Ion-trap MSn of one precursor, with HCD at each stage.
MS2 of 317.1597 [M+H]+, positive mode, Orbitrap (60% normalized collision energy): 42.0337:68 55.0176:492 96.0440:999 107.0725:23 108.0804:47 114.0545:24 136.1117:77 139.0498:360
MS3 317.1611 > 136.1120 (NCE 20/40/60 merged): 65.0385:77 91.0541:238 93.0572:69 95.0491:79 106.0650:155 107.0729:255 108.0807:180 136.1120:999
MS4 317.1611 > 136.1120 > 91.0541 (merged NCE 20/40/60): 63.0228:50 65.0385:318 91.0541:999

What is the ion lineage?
C16H21N4O3+ -(C7H7N3O3)-> C9H14N+ -(C2H7N)-> C7H7+
Question: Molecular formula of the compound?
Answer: C16H20N4O3
Question: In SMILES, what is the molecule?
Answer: CCc1ccc(NC(=O)NCc2cn(C)c(=O)[nH]c2=O)cc1C
